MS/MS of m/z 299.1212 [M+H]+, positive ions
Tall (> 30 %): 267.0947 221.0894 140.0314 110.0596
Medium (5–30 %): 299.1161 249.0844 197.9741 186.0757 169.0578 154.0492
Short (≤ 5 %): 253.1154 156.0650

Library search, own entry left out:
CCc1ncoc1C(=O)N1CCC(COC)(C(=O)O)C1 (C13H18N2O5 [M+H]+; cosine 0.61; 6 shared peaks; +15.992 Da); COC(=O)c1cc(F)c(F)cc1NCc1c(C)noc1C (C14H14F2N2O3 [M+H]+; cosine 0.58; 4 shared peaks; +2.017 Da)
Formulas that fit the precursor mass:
C11H17F3N2O4 (-0.4 ppm), C9H20ClFN6S (-1.2 ppm), C12H21F2O4P (-2.1 ppm), C12H18F4N2S (+4.2 ppm); 17 CHNOPSFCl formulas within 5 ppm
Write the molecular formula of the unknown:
C11H17F3N2O4
What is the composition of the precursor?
C11H18F3N2O4+
Major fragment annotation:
267.0947 C10H14F3N2O3+; 221.0894 C9H12F3N2O+; 154.0492 C7H8NO3+; 140.0314 C4H5F3NO+; 110.0596 C6H8NO+
SMILES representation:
COC1(C(=O)O)CCN(C(=O)N(C)CC(F)(F)F)CC1
Instrument:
Orbitrap ID-X
CE:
20% (normalized)
